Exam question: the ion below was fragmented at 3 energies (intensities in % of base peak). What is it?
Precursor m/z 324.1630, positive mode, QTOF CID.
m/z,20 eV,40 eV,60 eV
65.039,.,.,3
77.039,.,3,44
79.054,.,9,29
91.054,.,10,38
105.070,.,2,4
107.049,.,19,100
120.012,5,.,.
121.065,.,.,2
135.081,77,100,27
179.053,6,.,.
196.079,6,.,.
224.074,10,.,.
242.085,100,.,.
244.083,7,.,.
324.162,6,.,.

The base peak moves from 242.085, C11H16NO3S+, at the lowest energy to 107.049, C7H7O+, at the highest.
adduct: [M+H]+
fragments: 242.085 C11H16NO3S+, 224.074 C11H14NO2S+, 135.081 C9H11O+, 107.049 C7H7O+, 91.054 C7H7+, 79.054 C6H7+, 77.039 C6H5+
formula: C17H25NO3S
smiles: C(=O)(CS(=O)C1CCCCC1)NCc1cccc(OCC)c1
